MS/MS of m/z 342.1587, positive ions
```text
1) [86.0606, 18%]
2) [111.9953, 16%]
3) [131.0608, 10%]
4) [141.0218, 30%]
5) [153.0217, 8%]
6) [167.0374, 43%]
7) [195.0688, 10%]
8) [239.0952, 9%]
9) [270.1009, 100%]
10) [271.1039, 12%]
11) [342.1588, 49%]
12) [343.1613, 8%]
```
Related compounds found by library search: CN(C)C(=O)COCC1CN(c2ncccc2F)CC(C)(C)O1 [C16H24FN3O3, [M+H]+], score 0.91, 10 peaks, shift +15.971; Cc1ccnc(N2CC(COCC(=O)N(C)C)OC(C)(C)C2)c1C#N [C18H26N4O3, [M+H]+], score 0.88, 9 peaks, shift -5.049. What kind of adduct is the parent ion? [M+H]+. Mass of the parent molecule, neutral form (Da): 341.1506. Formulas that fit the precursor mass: C15H16FN9 (+0.5 ppm), C13H25ClFN3O4 (-1.0 ppm), C16H24ClN3O3 (+2.4 ppm), C14H20FN5O4 (+4.4 ppm), C11H24FN5O4S (-5.5 ppm); 44 CHNOPSFCl formulas within 10 ppm. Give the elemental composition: C16H24ClN3O3. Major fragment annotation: 270.1009 C12H17ClN3O2+, 239.0952 C12H16ClN2O+, 195.0688 C10H12ClN2+, 167.0374 C8H8ClN2+, 141.0218 C6H6ClN2+, 131.0608 C8H7N2+, 111.9953 C5H3ClN+, 86.0606 C4H8NO+. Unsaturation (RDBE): 6. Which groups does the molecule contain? amide, pyridine, morpholine, aryl chloride. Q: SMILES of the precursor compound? CN(C)C(=O)COCC1CN(c2ncccc2Cl)CC(C)(C)O1. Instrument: Bruker timsTOF Pro 2. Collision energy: 20/40/60 eV combined. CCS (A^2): 175.4.
